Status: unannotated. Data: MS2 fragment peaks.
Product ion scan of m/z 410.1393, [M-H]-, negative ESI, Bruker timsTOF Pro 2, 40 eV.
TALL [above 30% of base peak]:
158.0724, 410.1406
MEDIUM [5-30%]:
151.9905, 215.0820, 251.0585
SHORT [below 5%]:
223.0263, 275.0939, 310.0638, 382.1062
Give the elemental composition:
C21H22ClN5O2
Annotation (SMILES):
CCN(CC)C(=O)c1ccc(NC(=O)c2cncc(-c3cnn(C)c3)c2)cc1Cl
Title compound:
N-[3-chloro-4-(diethylcarbamoyl)phenyl]-5-(1-methyl-1H-pyrazol-4-yl)pyridine-3-carboxamide
